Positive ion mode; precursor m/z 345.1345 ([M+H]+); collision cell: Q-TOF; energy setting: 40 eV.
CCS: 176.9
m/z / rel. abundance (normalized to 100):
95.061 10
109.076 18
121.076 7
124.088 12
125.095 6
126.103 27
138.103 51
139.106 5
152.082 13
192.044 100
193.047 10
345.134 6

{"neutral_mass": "344.1260", "precursor_ion": "C15H17F4N4O+", "fragments": "192.044 C8H6F4N+; 152.082 C7H10N3O+; 138.103 C7H12N3+; 126.103 C6H12N3+; 109.076 C6H9N2+; 95.061 C5H7N2+", "formula": "C15H16F4N4O", "rdbe": "8", "groups": "amide, aniline nitrogen, benzene ring, pyrazole, trifluoromethyl, aryl fluoride", "smiles": "Cc1nn(C)c(C)c1NC(=O)CNc1ccc(F)c(C(F)(F)F)c1"}
